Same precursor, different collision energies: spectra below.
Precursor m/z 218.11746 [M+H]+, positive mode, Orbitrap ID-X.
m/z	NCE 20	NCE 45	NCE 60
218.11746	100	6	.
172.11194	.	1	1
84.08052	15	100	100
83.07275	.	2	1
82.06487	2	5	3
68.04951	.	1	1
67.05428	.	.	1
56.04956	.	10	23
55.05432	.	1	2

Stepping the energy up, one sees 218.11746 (C13H16NO2+) lose its lead to 84.08052 (C5H10N+).
FRAGMENTS: 84.08052 C5H10N+, 56.04956 C3H6N+
FORMULA: C13H15NO2
CLASS: Indolizidines
NP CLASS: Alkaloids > Lysine alkaloids
SMILES: O=C1C=C2C=CC3CC2(O1)C1CCCCN31
NAME: Securinine
MAIN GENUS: Flueggea
